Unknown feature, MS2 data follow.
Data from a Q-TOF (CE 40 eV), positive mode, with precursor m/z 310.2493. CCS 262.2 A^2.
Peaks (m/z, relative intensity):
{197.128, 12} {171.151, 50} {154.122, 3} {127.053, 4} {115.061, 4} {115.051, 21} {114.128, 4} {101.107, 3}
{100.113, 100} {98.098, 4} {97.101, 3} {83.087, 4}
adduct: [M+H]+
formula: C17H31N3O2
smiles: CC(NC(=O)NC1CCCCCC1)C(=O)N1CCCCC1C
